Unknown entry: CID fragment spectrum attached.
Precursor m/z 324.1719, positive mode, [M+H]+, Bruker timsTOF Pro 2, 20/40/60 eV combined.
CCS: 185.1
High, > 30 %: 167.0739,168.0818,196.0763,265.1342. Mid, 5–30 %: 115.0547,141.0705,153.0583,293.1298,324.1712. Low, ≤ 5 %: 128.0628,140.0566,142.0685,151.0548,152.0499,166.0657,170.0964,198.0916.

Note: [M+H]+ assumed; M = 324.1719 - 1.0073 = 323.1646 Da.
Mass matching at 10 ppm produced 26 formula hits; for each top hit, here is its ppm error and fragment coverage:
C10H23FN7O2P +3.5 ppm, 96%
C19H21N3O2 +3.9 ppm, 98%
C12H18FN9O +8.6 ppm, 97%
Candidate C19H21N3O2 preferred (+3.9 ppm, RDBE 11); candidates such as C12H18FN9O achieve the same coverage only with more heteroatom kinds.
Proposed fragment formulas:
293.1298 C18H17N2O2+, loss of methylamine (CH5N)
265.1342 C17H17N2O+, loss of C2H5NO
196.0763 C13H10NO+, loss of C6H12N2O
168.0818 C12H10N+, loss of C7H12N2O2
167.0739 C12H9N+, loss of C7H13N2O2
153.0583 C11H7N+, loss of C8H15N2O2
Substructure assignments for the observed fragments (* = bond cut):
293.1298 *C(=O)C1CCCN1C(=O)c1cncc(-c2ccc(C)cc2)c1
265.1342 *C1CCCN1C(=O)c1cncc(-c2ccc(C)cc2)c1
196.0763 *C(=O)c1cncc(-c2ccc(C)cc2)c1
168.0818 *c1cncc(-c2ccc(C)cc2)c1
Match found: C19H21N3O2 / CNC(=O)C1CCCN1C(=O)c1cncc(-c2ccc(C)cc2)c1
